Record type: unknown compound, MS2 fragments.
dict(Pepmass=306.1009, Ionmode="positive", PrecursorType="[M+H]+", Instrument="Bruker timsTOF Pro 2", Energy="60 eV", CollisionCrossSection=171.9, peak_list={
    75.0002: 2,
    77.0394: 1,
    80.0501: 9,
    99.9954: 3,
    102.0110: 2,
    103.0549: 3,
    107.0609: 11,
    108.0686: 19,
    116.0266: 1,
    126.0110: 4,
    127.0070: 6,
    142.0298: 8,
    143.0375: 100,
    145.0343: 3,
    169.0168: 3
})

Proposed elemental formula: C15H16ClN3O2. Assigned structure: Cc1nccc(NC(=O)NC(CO)c2ccccc2)c1Cl. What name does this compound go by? 3-(3-chloro-2-methylpyridin-4-yl)-1-(2-hydroxy-1-phenylethyl)urea.
